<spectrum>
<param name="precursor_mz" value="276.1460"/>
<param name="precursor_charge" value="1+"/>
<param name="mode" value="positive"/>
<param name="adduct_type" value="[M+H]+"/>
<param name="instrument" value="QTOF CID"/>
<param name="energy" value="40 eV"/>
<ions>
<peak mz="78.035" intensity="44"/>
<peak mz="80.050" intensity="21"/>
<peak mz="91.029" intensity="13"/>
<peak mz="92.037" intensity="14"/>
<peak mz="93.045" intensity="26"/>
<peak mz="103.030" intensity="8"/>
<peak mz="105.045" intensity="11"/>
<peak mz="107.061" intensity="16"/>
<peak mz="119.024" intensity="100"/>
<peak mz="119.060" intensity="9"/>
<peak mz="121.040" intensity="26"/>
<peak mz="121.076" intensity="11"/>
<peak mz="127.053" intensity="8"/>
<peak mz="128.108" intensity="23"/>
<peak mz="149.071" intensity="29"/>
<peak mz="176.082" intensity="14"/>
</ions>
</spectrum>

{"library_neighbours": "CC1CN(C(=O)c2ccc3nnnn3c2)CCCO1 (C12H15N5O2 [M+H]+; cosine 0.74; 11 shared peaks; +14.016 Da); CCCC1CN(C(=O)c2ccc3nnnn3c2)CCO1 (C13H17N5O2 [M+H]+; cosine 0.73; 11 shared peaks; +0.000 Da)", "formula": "C13H17N5O2", "precursor_ion": "C13H18N5O2+", "smiles": "CCC1(C)CN(C(=O)c2ccc3nnnn3c2)CCO1", "name": "2-ethyl-2-methyl-4-{[1,2,3,4]tetrazolo[1,5-a]pyridine-6-carbonyl}morpholine"}
